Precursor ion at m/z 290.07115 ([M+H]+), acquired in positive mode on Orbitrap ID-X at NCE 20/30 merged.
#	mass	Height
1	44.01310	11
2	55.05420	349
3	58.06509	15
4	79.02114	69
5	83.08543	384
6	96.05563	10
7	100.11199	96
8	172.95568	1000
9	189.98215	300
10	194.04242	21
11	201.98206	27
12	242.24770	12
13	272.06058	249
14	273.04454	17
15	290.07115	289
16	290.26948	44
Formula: C13H17Cl2NO2
Smiles: CC(C)CC(CO)NC(=O)c1cc(Cl)cc(Cl)c1
